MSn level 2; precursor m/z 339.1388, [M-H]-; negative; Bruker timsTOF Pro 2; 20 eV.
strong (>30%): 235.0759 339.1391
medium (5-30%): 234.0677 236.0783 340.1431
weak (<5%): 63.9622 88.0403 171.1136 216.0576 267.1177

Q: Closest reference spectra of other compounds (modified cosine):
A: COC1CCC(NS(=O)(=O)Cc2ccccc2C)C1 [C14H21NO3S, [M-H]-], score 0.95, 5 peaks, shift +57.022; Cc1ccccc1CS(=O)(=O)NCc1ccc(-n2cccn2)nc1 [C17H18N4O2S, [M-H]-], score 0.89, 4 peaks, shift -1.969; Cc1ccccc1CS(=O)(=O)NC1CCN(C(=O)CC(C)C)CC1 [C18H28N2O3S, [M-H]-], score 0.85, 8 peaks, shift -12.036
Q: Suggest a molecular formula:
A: C16H24N2O4S
Q: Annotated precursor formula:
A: C16H23N2O4S-
Q: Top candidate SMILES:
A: COCC(=O)N1CCC(NS(=O)(=O)Cc2ccccc2C)CC1
